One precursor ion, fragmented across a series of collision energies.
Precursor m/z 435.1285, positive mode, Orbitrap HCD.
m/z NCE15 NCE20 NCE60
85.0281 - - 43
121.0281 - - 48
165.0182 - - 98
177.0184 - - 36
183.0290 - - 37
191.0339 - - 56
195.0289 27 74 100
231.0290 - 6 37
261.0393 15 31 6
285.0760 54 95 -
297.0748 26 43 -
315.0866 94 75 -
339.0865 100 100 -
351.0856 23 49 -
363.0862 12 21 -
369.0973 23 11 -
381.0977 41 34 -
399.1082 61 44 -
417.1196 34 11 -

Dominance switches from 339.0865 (C19H15O6+) to 195.0289 (C9H7O5+) across the collision energy range.
Selected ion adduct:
[M+H]+
Assigned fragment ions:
417.1196 C21H21O9+; 399.1082 C21H19O8+; 381.0977 C21H17O7+; 369.0973 C20H17O7+; 363.0862 C21H15O6+; 351.0856 C20H15O6+; 339.0865 C19H15O6+; 315.0866 C17H15O6+
Suggest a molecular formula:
C21H22O10
Tentative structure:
O=C1CC(c2ccc(O)cc2)Oc2cc(O)c(C3OC(CO)C(O)C(O)C3O)c(O)c21
Can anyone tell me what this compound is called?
Naringenin-6-C-glucoside
